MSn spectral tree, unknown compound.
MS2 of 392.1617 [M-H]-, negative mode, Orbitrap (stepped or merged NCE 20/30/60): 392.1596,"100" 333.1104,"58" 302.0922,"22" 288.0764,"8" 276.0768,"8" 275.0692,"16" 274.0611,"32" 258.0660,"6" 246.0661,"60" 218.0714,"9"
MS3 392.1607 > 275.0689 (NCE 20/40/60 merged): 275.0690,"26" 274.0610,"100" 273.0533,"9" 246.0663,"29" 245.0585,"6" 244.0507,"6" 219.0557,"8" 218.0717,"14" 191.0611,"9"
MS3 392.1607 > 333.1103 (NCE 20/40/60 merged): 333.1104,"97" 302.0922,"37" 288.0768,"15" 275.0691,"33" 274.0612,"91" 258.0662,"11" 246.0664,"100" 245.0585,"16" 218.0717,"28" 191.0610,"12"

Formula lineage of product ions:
C22H22N3O4- -(C6H13O2)-> C16H9N3O2-
C22H22N3O4- -(C3H7O)-> C19H15N3O3-
Question: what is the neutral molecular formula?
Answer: C22H23N3O4
Question: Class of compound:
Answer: Organoheterocyclic compounds > Diazanaphthalenes > Benzodiazines
Question: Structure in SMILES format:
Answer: C#Cc1cccc(Nc2ncnc3cc(OCCOC)c(OCCOC)cc23)c1
Question: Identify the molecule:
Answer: Erlotinib
